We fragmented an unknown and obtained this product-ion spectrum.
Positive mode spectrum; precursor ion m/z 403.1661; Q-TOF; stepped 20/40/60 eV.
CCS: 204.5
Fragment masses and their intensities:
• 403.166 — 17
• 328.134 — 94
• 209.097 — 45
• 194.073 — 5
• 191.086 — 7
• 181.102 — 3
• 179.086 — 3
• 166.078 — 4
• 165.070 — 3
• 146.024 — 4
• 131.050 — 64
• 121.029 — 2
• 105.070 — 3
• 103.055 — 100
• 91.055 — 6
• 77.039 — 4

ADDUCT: [M+H]+
NEUTRAL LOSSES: C2H5NO2 (glycine) to 328.134
FORMULA: C24H22N2O4
GROUPS: carboxylic acid; amide; benzene ring
SMILES: O=C(O)CNC(=O)c1ccc(NC(=O)c2ccccc2CCc2ccccc2)cc1
